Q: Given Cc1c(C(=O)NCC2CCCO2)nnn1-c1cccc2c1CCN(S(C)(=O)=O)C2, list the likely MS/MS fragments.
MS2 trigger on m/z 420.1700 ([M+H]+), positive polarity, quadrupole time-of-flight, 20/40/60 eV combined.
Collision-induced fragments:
S (>30%): m/z 420.1712 [C19H26N5O4S+]
M (5-30%): m/z 144.0817; 156.0815; 157.0883; 158.0961; 183.0926 [C12H11N2+]; 184.0763; 184.0998; 185.0979; 186.1093; 211.0872 [C13H11N2O+]; 213.1023; 291.0804; 392.1648
CCS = 203.9
